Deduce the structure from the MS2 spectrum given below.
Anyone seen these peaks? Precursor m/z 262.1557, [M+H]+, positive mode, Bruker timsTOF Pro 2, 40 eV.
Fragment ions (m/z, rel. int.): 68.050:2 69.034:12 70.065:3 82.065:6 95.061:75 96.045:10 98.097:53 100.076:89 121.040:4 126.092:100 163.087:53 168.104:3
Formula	C14H19N3O2
Smiles	CC(CC(=O)Nc1cccnc1)N1CCCCC1=O
